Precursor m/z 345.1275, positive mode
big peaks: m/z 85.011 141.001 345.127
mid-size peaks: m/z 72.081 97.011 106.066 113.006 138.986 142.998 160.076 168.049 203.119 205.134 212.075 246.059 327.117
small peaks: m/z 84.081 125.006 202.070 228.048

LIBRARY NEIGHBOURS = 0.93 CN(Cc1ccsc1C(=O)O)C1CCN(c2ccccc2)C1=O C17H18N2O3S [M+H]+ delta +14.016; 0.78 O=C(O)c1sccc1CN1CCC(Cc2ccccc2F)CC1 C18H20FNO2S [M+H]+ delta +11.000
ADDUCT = [M+H]+
NEUTRAL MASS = 344.1195
CANDIDATE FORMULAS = C9H22FN6O3PS (+1.9 ppm), C18H20N2O3S (+2.2 ppm), C11H20F3N4O3P (-6.6 ppm), C13H18F2N6OS (-8.3 ppm), C15H21F5OS (-9.0 ppm); 81 CHNOPSFCl formulas within 10 ppm
FORMULA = C18H20N2O3S
FRAGMENTS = 141.001 C6H5O2S+; 106.066 C7H8N+; 85.011 C4H5S+
GROUPS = carboxylic acid, lactam, tertiary amine, benzene ring, thiophene
SMILES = CCN(Cc1ccsc1C(=O)O)C1CCN(c2ccccc2)C1=O
INSTRUMENT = Bruker timsTOF Pro 2
COLLISION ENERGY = 20/40/60 eV combined
CCS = 179.3
